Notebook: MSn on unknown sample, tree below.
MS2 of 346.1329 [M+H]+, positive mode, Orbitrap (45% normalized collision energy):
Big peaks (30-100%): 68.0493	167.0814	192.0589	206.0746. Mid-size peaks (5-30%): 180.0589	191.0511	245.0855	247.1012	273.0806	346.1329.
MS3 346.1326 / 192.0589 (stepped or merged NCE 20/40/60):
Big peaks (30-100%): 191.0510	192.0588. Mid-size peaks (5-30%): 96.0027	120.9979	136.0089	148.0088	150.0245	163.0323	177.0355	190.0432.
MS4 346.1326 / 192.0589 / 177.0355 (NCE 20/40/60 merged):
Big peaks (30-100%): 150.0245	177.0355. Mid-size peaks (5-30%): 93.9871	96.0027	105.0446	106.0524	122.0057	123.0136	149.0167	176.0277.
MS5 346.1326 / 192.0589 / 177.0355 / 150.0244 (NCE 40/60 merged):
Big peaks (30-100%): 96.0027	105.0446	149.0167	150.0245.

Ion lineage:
C16H20N5O2S+, minus C7H10N2O2 gives C9H10N3S+, minus CH3 gives C8H7N3S+, minus CHN gives C7H6N2S+
Question: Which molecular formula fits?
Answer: C16H19N5O2S
Question: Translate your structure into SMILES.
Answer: CCc1cc2c(N3CCN4C(=O)N(CC)C(=O)C4C3)ncnc2s1
